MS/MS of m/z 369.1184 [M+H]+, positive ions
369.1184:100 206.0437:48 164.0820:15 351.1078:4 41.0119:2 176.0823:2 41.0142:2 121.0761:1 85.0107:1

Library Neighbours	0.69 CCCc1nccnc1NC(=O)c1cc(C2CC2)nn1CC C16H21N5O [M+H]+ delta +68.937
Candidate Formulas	C20H23Cl2FO (+0.3 ppm), C15H20ClF3N2O3 (-0.9 ppm), C19H17FN4OS (+1.1 ppm), C8H17ClF4N8O2 (+3.3 ppm), C16H15F3N4O3 (+4.1 ppm); 63 CHNOPSFCl formulas within 5 ppm
Formula	C19H17FN4OS
Smiles	O=C(NCCc1csc(-c2ccc(F)cc2)n1)c1cc2c(nn1)CCC2
Instrument	Orbitrap ID-X
Collision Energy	20% (normalized)
